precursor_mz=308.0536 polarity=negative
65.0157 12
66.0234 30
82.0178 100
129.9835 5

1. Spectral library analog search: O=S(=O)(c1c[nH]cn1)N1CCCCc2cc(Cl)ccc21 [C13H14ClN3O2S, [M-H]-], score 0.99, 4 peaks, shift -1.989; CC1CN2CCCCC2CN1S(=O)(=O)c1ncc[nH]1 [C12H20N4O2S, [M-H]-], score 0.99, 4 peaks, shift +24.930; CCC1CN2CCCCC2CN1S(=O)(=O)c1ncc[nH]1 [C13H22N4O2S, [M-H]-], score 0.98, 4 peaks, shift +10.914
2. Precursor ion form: [M-H]-
3. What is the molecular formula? C13H15N3O2S2
4. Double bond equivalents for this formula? 8
5. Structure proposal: CC1Sc2ccccc2N(S(=O)(=O)c2c[nH]cn2)C1C
6. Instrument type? Bruker timsTOF Pro 2
7. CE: 60 eV
8. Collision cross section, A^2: 163.9
